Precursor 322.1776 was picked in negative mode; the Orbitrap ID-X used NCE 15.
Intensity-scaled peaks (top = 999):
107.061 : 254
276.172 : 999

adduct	[M+HCOO]-
neutral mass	277.1790
precursor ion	C16H24N3O4-
fragments	276.172 C15H22N3O2-; 107.061 C6H7N2-
neutral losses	CH2O2 (formic acid from the adduct) to 276.172
formula	C15H23N3O2
rdbe	6
groups	urea; pyridine
smiles	Cc1cc(NC(=O)NC2CC(C)(C)OC2(C)C)ccn1
